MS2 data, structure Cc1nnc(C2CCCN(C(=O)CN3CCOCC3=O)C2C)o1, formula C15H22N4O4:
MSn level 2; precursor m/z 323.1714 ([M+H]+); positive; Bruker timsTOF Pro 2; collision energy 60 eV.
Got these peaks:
- weak (up to 5%): 97.077 140.119
- medium (5 to 30%): 114.056
- strong (over 30%): 86.061 139.088
Collision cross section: 168.4
